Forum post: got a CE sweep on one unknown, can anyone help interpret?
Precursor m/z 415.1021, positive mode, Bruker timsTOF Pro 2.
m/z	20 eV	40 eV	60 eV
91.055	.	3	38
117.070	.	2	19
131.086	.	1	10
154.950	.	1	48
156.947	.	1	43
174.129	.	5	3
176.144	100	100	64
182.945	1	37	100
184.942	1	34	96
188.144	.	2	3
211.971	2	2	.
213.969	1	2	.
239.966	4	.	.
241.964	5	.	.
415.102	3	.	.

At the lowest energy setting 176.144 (C12H18N+) is the base peak; at the highest, 182.945 (C7H4BrO+) is.
Identify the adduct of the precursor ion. [M+H]+. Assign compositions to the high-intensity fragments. 182.945 C7H4BrO+; 176.144 C12H18N+; 154.950 C6H4Br+; 131.086 C10H11+; 117.070 C9H9+; 91.055 C7H7+. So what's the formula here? C21H23BrN2O2. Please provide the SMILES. O=C(NCC(=O)N1CCC(Cc2ccccc2)CC1)c1ccc(Br)cc1.
